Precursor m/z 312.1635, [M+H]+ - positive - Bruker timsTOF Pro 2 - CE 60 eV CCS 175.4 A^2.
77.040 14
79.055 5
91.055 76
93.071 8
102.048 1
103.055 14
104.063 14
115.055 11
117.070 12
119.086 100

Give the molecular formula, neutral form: C16H25NO3S. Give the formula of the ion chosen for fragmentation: C16H26NO3S+. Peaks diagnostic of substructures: 91.055 = benzyl/tropylium; 77.040 = phenyl. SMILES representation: Cc1cc(C)cc(CN(C)CC2(O)CCS(=O)(=O)CC2)c1.
